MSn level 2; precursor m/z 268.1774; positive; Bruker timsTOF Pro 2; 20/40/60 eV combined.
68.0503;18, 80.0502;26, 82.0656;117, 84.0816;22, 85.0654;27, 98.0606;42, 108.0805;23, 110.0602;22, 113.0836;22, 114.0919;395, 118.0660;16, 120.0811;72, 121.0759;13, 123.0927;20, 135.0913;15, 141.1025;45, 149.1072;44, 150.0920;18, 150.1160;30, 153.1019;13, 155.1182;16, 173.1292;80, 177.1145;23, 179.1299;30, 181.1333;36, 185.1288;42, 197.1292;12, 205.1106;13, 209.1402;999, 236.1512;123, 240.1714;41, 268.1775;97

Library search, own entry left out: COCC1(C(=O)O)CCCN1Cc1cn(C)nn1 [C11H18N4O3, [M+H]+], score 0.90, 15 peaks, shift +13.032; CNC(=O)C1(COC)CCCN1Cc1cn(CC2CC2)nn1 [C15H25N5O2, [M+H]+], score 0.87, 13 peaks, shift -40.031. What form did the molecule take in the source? [M+H]+. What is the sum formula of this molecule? C12H21N5O2. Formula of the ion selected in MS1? C12H22N5O2+. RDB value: 5. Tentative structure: C(=O)(NC)C1(COC)CCCN1Cc1cn(C)nn1.
